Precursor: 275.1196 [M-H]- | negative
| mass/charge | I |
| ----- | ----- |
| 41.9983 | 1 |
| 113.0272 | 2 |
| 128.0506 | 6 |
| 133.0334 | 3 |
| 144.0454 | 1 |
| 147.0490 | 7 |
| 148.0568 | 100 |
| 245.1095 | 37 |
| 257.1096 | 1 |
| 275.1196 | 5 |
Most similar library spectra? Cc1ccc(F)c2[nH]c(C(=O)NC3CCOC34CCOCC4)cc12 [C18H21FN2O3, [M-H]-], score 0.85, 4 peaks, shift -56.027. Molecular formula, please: C15H17FN2O2. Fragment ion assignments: 245.1095 C14H14FN2O-, 148.0568 C9H7FN-, 147.0490 C9H6FN-. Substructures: amide, alcohol, benzene ring, indole, aryl fluoride. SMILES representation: Cc1cc(F)cc2[nH]c(C(=O)NC3(CCO)CC3)cc12. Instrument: Orbitrap ID-X, MSn scans merged into one pseudo-MS2. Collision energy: merged NCE 20/30/40/60.
